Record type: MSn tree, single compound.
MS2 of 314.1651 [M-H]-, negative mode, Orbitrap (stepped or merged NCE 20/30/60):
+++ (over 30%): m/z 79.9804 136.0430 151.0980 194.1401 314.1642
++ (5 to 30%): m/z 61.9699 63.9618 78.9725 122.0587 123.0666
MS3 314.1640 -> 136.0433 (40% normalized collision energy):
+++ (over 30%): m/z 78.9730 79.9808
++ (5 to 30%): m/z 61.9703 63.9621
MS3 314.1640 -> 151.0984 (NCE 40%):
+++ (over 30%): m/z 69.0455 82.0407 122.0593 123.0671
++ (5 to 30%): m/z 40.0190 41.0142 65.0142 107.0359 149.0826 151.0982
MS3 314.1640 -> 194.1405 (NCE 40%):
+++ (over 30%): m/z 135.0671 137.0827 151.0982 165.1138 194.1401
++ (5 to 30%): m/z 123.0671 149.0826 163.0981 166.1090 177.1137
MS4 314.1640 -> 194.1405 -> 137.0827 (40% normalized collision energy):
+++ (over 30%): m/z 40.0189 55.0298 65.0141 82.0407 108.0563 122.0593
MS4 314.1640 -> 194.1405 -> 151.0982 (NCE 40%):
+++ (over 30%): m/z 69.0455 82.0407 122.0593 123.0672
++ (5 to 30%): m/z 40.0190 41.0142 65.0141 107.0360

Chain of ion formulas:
C13H24N5O2S- -(C9H14N4)-> C4H10NO2S-
C13H24N5O2S- -(C6H13NO2S)-> C7H11N4-
C13H24N5O2S- -(C4H8O2S)-> C9H16N5- -(C3H7N)-> C6H9N4-
C13H24N5O2S- -(C4H8O2S)-> C9H16N5- -(C2H5N)-> C7H11N4-
{"formula": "C13H25N5O2S", "smiles": "CCCCS(=O)(=O)NCCNc1cc(NCC)nc(C)n1"}
